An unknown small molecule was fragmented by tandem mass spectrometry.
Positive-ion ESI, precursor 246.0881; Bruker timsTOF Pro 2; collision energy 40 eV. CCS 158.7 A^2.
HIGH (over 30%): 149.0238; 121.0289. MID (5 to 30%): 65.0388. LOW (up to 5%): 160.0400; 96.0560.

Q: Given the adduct [M+H]+, what is the neutral mass? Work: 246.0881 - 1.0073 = 245.0808 Da.
Q: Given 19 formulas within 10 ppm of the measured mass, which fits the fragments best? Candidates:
C5H17ClN5O2P -0.1 ppm, 94%
C7H14F3N3OS -0.6 ppm, 94%
C12H11N3O3 +3.2 ppm, 100%
C7H12ClN7O +6.7 ppm, 100%
Fragment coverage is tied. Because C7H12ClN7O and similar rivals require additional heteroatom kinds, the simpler C12H11N3O3 is chosen (+3.2 ppm; RDBE 9).
Observed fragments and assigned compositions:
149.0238 C8H5O3+, loss of C4H7N3
121.0289 C7H5O2+, loss of C5H7N3O
96.0560 C4H6N3+, loss of C8H6O3
65.0388 C5H5+, loss of C7H7N3O3
Substructures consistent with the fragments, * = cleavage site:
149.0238 *C(=O)c1ccc2c(c1)OCO2
121.0289 *c1ccc2c(c1)OCO2
96.0560 *Nc1cnn(C)c1
Identified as Cn1cc(NC(=O)c2ccc3c(c2)OCO3)cn1 (molecular formula C12H11N3O3).
